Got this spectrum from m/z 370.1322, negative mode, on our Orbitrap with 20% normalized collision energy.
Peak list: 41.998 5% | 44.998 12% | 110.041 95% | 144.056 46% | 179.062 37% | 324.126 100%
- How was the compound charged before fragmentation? [M+HCOO]-
- Candidate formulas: C17H16FN5O (+0.3 ppm), C11H21ClF5N3 (-1.3 ppm), C14H17F2N5O2 (-3.2 ppm); 19 CHNOPSFCl formulas within 5 ppm
- Give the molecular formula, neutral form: C17H16FN5O
- Identify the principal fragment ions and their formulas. 324.126 C17H15FN5O-, 110.041 C6H5FN-, 41.998 CNO-
- Notable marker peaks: 41.998 = cyanate
- SMILES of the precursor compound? O=C(NCCn1ccc(-c2ccccn2)n1)Nc1ccc(F)cc1
